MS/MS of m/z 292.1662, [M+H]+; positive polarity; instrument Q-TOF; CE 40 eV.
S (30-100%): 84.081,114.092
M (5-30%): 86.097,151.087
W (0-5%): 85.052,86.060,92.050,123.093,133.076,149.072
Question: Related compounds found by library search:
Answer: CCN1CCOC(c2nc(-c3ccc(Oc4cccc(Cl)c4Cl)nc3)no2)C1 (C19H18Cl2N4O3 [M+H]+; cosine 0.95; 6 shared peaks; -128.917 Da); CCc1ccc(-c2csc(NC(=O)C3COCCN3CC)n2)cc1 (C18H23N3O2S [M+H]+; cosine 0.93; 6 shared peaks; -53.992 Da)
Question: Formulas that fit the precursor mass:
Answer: C8H21N9OS (-0.2 ppm), C15H21N3O3 (+2.2 ppm), C13H23F2N3S (+2.9 ppm), C14H26ClNO3 (-4.1 ppm), C13H18FN7 (-6.3 ppm); 14 CHNOPSFCl formulas within 10 ppm
Question: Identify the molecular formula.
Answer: C15H21N3O3
Question: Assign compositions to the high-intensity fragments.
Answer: 151.087 C8H11N2O+; 114.092 C6H12NO+; 84.081 C5H10N+
Question: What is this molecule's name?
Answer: 4-ethyl-2-{6-methyl-1H,2H,3H-pyrido[2,3-b][1,4]oxazine-1-carbonyl}morpholine
Question: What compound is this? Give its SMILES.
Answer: CCN1CCOC(C(=O)N2CCOc3nc(C)ccc32)C1
